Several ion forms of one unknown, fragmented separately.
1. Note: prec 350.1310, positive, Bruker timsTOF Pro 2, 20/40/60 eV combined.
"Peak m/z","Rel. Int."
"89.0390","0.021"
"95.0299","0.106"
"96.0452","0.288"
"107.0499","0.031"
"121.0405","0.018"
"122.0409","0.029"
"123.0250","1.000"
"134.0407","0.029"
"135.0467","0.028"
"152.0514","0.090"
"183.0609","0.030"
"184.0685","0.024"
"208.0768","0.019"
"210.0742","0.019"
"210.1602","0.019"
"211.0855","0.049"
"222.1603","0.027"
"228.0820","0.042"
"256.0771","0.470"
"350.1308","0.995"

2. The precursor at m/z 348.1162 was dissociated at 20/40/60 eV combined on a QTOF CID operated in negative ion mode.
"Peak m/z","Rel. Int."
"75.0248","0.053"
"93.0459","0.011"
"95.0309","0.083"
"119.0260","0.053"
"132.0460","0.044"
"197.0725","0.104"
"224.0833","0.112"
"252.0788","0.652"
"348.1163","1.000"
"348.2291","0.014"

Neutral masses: 349.1237 from 350.1310 as [M+H]+; 349.1235 from 348.1162 as [M-H]-.
- Chemical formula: C20H16FN3O2
- Which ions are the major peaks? from the [M+H]+ precursor, 256.0771 C15H11FNO2+, 211.0855 C13H11N2O+, 152.0514 C8H7FNO+, 123.0250 C7H4FO+, 95.0299 C6H4F+
- SMILES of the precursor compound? O=C(Nc1ccncc1)c1cccc(CNC(=O)c2ccccc2F)c1
- What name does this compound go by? 2-fluoro-N-({3-[(pyridin-4-yl)carbamoyl]phenyl}methyl)benzamide
